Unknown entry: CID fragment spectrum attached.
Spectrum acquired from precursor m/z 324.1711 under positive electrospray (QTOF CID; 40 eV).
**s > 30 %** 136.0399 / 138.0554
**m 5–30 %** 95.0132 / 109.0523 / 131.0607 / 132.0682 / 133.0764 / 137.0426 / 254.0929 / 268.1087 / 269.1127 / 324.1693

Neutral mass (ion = [M+H]+): 324.1711 - 1.0073 = 323.1638 Da.
Mass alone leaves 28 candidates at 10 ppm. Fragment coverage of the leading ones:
C12H21N9S -0.7 ppm, 88%
C19H21N3O2 +1.4 ppm, 93%
C16H22FN3O3 -2.2 ppm, 81%
C14H22ClN7 +4.0 ppm, 93%
C16H25N3O2S -9.0 ppm, 85%
Explained-intensity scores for C19H21N3O2 and C14H22ClN7 are indistinguishable; the molecular formula is C19H21N3O2 (+1.4 ppm, RDBE 11).
Major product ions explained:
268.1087 C15H14N3O2+, loss of C4H8
138.0554 C7H8NO2+, loss of C12H14N2
136.0399 C7H6NO2+, loss of C12H16N2
133.0764 C8H9N2+, loss of C11H13NO2
132.0682 C8H8N2+, loss of C11H14NO2
131.0607 C8H7N2+, loss of C11H15NO2
109.0523 C6H7NO+, loss of C13H15N2O
Hence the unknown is Cn1cc(C(=O)N2CCN(CC3CC3)c3ccccc32)ccc1=O, corresponding to C19H21N3O2.
